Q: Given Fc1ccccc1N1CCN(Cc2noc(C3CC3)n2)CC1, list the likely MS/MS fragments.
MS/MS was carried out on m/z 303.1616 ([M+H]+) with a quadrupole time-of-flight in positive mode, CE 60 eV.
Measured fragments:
70.066 16 C4H8N+
75.023 6 C6H3+
95.030 32 C6H4F+
102.035 9
109.045 14 C7H6F+
122.041 100 C7H5FN+
135.049 8 C8H6FN+
138.072 5 C8H9FN+
150.072 13 C9H9FN+
163.067 11 C9H8FN2+
178.090 14 C10H11FN2+
Collision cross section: 174.5
